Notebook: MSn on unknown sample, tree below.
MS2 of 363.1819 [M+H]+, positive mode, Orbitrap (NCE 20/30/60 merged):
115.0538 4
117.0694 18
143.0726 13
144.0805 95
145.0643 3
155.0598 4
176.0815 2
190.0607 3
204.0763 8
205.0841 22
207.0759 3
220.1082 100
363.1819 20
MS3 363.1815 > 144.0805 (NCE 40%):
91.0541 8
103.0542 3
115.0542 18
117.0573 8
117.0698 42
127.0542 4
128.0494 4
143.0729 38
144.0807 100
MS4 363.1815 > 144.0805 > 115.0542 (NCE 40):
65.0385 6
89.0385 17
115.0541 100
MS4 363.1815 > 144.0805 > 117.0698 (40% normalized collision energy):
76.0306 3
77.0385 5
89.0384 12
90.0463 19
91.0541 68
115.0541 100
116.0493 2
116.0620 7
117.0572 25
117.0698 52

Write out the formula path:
C21H23N4O2+ -(C11H13N3O2)-> C10H10N+ -(CH3N)-> C9H7+
C21H23N4O2+ -(C11H13N3O2)-> C10H10N+ -(CHN)-> C9H9+
1. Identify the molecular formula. C21H22N4O2
2. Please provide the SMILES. Cc1noc2nc(C(C)C)cc(C(=O)NCCc3c[nH]c4ccccc34)c12
